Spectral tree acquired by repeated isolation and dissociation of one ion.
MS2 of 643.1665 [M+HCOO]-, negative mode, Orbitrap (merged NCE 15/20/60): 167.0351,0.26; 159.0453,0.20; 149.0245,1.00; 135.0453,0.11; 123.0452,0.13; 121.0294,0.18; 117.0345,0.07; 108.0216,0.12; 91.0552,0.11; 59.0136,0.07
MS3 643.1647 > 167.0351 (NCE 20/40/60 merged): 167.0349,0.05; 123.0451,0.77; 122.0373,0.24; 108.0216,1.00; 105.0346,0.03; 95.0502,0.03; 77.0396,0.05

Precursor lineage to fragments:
C31H31O15- -(C23H24O11)-> C8H7O4-
FORMULA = C30H30O13
NP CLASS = Shikimates and Phenylpropanoids; Phenylethanoids (C6-C2)
NAME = Jacaglabroside b
SMILES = O=C1C=CC(O)(CC(=O)OCC2OC(OC(=O)CC3(O)C=CC(=O)C=C3)C(OC(=O)Cc3ccccc3)C(O)C2O)C=C1
